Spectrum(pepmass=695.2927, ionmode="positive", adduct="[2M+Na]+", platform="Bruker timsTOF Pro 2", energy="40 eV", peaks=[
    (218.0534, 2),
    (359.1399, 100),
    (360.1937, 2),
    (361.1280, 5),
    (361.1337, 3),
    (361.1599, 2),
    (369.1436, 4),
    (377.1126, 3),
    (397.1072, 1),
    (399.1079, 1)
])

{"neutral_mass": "336.1508", "formula": "C17H24N2O3S", "fragments": "359.1399 C17H24N2NaO3S+"}
